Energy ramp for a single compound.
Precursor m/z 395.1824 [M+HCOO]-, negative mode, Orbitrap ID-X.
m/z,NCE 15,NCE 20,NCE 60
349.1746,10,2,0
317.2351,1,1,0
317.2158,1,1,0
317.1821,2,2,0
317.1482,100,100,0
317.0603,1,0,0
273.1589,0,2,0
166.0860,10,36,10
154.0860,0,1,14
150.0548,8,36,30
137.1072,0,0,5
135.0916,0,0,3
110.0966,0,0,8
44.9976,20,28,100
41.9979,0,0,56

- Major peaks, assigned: 154.0860 C8H12NO2-, 44.9976 CHO2-, 41.9979 CNO-
- Which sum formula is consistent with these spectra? C18H26N2O5
- What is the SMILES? COC(=O)C(CC(C)C)NC(=O)CCNC(=O)c1cccc(OC)c1
